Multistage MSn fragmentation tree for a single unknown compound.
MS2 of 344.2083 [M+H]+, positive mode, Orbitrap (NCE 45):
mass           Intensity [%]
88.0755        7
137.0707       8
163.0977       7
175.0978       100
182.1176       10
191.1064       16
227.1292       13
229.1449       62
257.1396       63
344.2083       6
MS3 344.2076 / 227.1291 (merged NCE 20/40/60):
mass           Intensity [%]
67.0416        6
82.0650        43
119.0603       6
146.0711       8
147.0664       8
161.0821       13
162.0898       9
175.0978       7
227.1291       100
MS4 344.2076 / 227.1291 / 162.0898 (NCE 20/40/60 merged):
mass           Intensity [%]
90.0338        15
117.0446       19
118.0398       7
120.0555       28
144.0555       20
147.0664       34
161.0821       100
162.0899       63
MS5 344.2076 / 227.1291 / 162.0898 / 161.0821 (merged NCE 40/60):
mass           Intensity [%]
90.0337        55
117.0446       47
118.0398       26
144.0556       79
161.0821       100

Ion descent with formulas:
C18H26N5O2+, minus C5H11NO2 gives C13H15N4+, minus C5H5 gives C8H10N4+, minus H gives C8H9N4+
Identify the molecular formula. C18H25N5O2. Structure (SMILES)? CCc1c[nH]c2ncnc(N3CCC(C(=O)N4CCOCC4)CC3)c12.
